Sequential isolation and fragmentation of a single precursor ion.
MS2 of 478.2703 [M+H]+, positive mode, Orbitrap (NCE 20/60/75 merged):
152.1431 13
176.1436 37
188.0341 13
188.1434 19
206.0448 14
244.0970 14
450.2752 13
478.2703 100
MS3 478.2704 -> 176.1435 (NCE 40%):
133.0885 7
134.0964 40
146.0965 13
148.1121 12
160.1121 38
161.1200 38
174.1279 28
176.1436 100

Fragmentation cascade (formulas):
C28H36N3O4+ -(C16H18N2O4)-> C12H18N+
{"formula": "C28H35N3O4", "class": "1-benzopyrans", "smiles": "CC1CCN2CC34CC5(C(=O)Nc6c5ccc5c6C(=O)CC(C)(C)O5)C(C)(C)C3CC12C(=O)N4C"}
